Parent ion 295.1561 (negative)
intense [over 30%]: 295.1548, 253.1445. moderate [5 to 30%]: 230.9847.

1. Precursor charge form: [M-H]-
2. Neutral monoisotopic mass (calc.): 296.1637
3. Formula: C17H20N4O
4. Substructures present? amide, benzene ring, piperidine, pyrimidine
5. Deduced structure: CC(=O)N1CCC(Nc2cc(-c3ccccc3)ncn2)CC1
6. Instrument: Orbitrap ID-X
7. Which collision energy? 20% (normalized)
